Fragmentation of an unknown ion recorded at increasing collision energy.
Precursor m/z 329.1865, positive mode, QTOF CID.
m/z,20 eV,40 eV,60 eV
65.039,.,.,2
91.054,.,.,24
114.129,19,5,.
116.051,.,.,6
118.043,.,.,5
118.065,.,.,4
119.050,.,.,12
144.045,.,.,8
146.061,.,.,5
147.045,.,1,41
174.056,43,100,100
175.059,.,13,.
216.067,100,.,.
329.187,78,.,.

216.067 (C12H10NO3+) is most intense at low collision energy but is overtaken by 174.056 (C10H8NO2+) at high collision energy.
Question: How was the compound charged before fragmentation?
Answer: [M+H]+
Question: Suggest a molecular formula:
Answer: C19H24N2O3
Question: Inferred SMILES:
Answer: Cc1ccc2c(c1)C(=O)N(CCC(=O)N(C)CC1CCCC1)C2=O
Question: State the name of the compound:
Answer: N-(cyclopentylmethyl)-N-methyl-3-(5-methyl-1,3-dioxo-2,3-dihydro-1H-isoindol-2-yl)propanamide
